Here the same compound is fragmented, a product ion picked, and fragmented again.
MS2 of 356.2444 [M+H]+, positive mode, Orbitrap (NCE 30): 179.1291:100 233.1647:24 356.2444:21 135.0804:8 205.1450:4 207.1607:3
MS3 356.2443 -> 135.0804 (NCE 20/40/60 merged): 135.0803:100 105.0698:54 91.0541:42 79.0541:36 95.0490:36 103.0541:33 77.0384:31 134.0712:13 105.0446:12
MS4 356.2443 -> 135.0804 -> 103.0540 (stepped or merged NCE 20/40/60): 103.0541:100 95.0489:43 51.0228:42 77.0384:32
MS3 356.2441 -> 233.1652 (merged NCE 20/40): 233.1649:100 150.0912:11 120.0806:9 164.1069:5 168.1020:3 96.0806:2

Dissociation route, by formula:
C20H30N5O+ -(C11H19N5)-> C9H11O+ -(CH4O)-> C8H7+
1. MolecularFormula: C20H29N5O
2. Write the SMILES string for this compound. COc1ccc(CCN2CCN(c3nc(C)cc(N(C)C)n3)CC2)cc1
